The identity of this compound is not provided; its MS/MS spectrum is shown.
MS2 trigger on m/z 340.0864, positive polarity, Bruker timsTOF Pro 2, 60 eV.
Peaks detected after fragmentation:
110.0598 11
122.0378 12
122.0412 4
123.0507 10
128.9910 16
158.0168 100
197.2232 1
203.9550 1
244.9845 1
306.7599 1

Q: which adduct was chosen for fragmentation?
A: [M+H]+
Q: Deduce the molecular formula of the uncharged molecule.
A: C15H15ClFN3O3
Q: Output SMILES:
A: Fc1cc(N2CC(C(=O)NC3(C(N)=O)CC3)CC2=O)ccc1Cl
